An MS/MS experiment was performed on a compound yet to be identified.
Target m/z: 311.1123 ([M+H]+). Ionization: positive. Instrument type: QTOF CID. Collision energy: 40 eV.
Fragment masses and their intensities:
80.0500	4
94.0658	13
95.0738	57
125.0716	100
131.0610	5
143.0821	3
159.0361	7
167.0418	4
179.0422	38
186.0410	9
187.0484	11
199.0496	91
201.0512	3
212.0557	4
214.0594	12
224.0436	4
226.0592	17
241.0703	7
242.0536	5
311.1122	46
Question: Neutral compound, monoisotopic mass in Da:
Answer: 310.1041
Question: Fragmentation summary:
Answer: 199.0496 C9H6F3N2+; 187.0484 C8H6F3N2+; 125.0716 C6H9N2O+
Question: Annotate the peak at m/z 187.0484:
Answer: C8H6F3N2+
Question: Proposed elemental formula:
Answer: C14H13F3N4O
Question: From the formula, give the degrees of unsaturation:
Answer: 9
Question: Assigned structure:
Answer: CC(C)c1nc(Cn2c(C(F)(F)F)nc3ccccc32)no1
